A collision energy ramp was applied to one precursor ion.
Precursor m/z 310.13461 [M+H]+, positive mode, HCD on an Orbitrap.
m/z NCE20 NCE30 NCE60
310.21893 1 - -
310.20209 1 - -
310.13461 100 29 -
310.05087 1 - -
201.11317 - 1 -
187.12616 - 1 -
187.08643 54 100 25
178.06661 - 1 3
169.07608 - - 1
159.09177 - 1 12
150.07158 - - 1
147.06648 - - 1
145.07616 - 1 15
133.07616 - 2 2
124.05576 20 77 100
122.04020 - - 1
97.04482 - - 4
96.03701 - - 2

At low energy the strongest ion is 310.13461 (C18H17FN3O+), but at high energy 124.05576 (C7H7FN+) outgrows it.
Key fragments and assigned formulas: 187.08643 C11H11N2O+; 159.09177 C10H11N2+; 145.07616 C9H9N2+; 124.05576 C7H7FN+
Formula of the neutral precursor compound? C18H16FN3O
SMILES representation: Cn1c(C2CC(=O)N(c3ccc(F)cc3)C2)nc2ccccc21
